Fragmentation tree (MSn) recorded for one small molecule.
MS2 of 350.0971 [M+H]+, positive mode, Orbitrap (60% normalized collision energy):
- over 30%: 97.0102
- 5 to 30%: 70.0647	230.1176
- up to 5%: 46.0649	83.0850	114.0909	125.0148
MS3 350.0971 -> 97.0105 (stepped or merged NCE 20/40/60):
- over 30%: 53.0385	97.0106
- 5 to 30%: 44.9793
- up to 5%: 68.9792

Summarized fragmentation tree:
C18H21ClNO2S+ -(C13H16ClNO2)-> C5H5S+
Question: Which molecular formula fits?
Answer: C18H20ClNO2S
Question: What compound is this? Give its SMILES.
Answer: O=C(Cc1ccccc1Cl)N(Cc1cccs1)C1CCOCC1
